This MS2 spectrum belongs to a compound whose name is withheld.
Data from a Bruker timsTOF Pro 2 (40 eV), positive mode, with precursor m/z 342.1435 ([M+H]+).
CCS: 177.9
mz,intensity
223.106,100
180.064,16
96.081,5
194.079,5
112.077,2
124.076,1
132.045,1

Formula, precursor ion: C16H19F3N3O2+. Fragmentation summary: 223.106 C9H14F3N2O+, 180.064 C7H9F3NO+, 96.081 C6H10N+. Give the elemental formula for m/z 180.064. C7H9F3NO+. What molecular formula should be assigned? C16H18F3N3O2. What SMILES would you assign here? O=C(NCC(F)(F)F)C1CCN(Cc2nc3ccccc3o2)CC1.
